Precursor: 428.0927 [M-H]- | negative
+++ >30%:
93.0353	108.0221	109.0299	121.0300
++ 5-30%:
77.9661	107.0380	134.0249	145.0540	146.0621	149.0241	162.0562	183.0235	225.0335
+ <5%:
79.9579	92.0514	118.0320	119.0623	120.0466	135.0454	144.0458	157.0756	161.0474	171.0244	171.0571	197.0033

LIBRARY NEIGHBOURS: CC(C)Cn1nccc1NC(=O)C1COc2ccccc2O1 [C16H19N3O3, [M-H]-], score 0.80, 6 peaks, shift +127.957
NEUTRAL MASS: 429.0995
FORMULA: C20H19N3O6S
GROUPS: amide; sulfonamide; benzene ring
SMILES: Cc1noc(NS(=O)(=O)c2ccc(NC(=O)C3COc4ccccc4O3)cc2)c1C
NAME: N-{4-[(3,4-dimethyl-1,2-oxazol-5-yl)sulfamoyl]phenyl}-2,3-dihydro-1,4-benzodioxine-2-carboxamide
INSTRUMENT: Bruker timsTOF Pro 2
COLLISION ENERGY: 60 eV
CCS: 212.7
